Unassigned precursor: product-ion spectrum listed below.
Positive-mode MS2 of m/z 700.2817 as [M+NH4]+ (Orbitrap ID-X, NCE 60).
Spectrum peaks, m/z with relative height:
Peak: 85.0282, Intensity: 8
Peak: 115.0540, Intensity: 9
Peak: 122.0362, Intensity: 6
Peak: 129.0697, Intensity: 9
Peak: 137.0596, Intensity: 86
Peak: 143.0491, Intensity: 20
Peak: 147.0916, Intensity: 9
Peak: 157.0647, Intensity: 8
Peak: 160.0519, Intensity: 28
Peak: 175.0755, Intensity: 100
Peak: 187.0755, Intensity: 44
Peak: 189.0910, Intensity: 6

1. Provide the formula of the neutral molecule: C32H42O16
2. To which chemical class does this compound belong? Lignan glycosides
3. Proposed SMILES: OC1C(O)C(CO)OC(Oc2ccc(C3OCC4C(c5ccc(OC6OC(CO)C(O)C(O)C6O)c(OC)c5)OCC34)cc2OC)C1O
4. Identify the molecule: Pinoresinol diglucoside
5. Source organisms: Eucommia ulmoides, Sedum sarmentosum, Eleutherococcus senticosus
